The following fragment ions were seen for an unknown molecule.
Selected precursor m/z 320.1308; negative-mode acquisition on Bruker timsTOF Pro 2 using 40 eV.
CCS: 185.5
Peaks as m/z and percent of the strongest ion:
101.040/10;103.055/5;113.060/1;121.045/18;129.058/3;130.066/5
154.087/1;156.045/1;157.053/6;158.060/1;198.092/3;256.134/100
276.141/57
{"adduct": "[M-H]-", "neutral_losses": "CO2 (carbon dioxide) to 276.141", "formula": "C17H20FNO4", "groups": "carboxylic acid, amide, benzene ring, aryl fluoride", "smiles": "O1CCCC(C)(C(=O)N2CCc3cc(F)c(C(=O)O)cc3C2)C1"}
